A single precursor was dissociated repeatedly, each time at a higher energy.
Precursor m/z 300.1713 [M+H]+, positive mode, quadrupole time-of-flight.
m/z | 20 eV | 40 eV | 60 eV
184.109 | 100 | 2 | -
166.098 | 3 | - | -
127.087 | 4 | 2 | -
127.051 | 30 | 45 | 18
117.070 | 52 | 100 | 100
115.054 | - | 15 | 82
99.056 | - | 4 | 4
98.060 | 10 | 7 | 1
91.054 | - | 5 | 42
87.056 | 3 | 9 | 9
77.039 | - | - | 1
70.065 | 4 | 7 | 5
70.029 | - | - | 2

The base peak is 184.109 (C8H14N3O2+) when the collision energy is low and 117.070 (C9H9+) when it is high.
FRAGMENTS: 184.109 C8H14N3O2+, 127.051 C5H7N2O2+, 117.070 C9H9+, 115.054 C9H7+, 91.054 C7H7+
FORMULA: C17H21N3O2
SMILES: C1CC(N(CC(=O)N2CCNC2=O)C2CC2)c2ccccc21
